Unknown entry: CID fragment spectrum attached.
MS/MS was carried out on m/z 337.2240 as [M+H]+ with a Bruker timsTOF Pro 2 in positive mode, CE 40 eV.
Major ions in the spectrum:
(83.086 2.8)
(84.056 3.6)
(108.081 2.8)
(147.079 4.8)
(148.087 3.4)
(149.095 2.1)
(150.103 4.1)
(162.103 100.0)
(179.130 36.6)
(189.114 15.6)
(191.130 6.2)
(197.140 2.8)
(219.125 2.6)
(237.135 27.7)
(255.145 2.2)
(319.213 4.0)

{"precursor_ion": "C17H29N4O3+", "formula": "C17H28N4O3", "rdbe": "6", "groups": "amide; alcohol", "smiles": "C1(c2nncn2C)CC(O)C(CNC(=O)COCC2CCCC2)C1"}
